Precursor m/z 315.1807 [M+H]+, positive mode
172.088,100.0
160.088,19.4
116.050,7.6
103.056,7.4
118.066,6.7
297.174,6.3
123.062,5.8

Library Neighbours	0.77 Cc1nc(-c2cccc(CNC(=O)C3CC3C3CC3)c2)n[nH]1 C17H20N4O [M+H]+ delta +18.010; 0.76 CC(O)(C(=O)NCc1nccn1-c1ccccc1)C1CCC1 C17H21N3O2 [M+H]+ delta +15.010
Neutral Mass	314.1743
Candidate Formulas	C17H22N4O2 (-2.7 ppm), C10H22N10S (-4.9 ppm), C15H27N2O3P (-8.0 ppm); 29 CHNOPSFCl formulas within 10 ppm
Formula	C17H22N4O2
Fragments	297.174 C17H21N4O+; 172.088 C10H10N3+; 160.088 C9H10N3+; 118.066 C8H8N+; 116.050 C8H6N+
Groups	amide, alcohol, benzene ring
Name	4-hydroxy-N-{[3-(5-methyl-1H-1,2,4-triazol-3-yl)phenyl]methyl}cyclohexane-1-carboxamide
Smiles	Cc1nc(-c2cccc(CNC(=O)C3CCC(O)CC3)c2)n[nH]1
Instrument	Bruker timsTOF Pro 2
Collision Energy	40 eV
Ccs	170.1
